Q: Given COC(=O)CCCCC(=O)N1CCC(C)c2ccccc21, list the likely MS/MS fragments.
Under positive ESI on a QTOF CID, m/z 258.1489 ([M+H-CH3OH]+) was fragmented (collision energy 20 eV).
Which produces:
strong (>30%): 230.1551 258.1491
medium (5-30%): 174.0937 160.1131
weak (<5%): 240.1400 98.0601
